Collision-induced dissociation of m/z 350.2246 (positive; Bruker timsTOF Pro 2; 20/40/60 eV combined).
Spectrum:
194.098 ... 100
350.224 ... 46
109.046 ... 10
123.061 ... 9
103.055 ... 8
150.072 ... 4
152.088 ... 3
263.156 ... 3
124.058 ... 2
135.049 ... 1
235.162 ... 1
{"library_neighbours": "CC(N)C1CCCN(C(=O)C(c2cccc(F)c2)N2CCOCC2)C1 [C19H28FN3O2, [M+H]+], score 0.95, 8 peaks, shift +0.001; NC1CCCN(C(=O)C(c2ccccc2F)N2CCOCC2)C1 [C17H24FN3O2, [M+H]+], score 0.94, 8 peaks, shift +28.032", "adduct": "[M+H]+", "neutral_mass": "349.2166", "formula": "C19H28FN3O2", "fragments": "194.098 C11H13FNO+, 152.088 C9H11FN+, 150.072 C9H9FN+, 109.046 C7H6F+", "groups": "amide; primary amine; tertiary amine; benzene ring; piperidine; morpholine; aryl fluoride", "smiles": "CC(N)C1CCCN(C(=O)C(c2ccccc2F)N2CCOCC2)C1"}
